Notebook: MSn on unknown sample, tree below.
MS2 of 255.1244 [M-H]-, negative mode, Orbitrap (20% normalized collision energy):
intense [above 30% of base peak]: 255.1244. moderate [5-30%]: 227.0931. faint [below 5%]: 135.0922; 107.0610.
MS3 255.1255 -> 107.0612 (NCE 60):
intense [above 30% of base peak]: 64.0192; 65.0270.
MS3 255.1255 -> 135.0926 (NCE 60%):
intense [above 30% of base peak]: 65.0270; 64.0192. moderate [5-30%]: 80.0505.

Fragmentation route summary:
C14H15N4O- -(C8H8N2O)-> C6H7N2-
C14H15N4O- -(C6H4N2O)-> C8H11N2-
{"formula": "C14H16N4O", "smiles": "c1nn(C)c(C(=O)Nc2ccncc2)c1C1CCC1", "name": "4-cyclobutyl-1-methyl-N-(pyridin-4-yl)-1H-pyrazole-5-carboxamide"}
